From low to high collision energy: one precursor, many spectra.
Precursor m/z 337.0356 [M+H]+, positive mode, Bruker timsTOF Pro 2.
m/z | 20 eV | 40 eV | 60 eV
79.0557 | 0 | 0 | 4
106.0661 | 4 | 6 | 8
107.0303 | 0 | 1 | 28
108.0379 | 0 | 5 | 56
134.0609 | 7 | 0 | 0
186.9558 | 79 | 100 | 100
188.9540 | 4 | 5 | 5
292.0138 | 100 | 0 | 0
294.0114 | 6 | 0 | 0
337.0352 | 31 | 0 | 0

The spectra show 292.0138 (C14H12BrFN+) as the strongest signal at low energy, with 186.9558 (C7H5BrF+) taking its place at high energy.
Major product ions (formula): 292.0138 C14H12BrFN+; 186.9558 C7H5BrF+; 108.0379 C7H5F+; 107.0303 C7H4F+. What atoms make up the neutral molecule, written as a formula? C15H14BrFN2O. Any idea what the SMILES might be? NC(=O)C(NCc1ccc(F)cc1Br)c1ccccc1.
